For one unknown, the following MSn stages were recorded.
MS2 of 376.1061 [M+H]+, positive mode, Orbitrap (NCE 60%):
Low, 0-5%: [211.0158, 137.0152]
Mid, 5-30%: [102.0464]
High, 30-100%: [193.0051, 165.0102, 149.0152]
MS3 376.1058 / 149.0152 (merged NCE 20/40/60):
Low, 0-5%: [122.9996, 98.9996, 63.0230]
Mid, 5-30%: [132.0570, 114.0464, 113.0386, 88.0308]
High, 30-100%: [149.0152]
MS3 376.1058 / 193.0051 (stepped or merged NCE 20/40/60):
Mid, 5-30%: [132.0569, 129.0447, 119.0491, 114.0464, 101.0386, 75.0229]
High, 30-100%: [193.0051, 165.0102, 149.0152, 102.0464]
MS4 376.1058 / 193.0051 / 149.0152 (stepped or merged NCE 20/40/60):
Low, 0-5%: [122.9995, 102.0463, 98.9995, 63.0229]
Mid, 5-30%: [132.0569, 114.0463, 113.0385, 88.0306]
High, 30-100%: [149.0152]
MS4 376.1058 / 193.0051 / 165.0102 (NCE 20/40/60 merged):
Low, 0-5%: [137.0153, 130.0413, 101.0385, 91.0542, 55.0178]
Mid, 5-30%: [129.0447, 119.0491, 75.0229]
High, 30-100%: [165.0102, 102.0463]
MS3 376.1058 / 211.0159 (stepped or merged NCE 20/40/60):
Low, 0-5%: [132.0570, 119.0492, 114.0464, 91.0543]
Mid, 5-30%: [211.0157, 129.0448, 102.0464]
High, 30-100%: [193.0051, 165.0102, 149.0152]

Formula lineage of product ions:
C18H19ClN3O4+, minus C9H13N3O4 gives C9H6Cl+
C18H19ClN3O4+, minus C8H13N3O2 gives C10H6ClO2+, minus CO2 gives C9H6Cl+
C18H19ClN3O4+, minus C8H13N3O2 gives C10H6ClO2+, minus CO gives C9H6ClO+
1. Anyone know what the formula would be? C18H18ClN3O4
2. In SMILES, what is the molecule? c1(C)nnc(C2CC(OC)CN2C(=O)C2=Cc3cc(Cl)ccc3OC2)o1
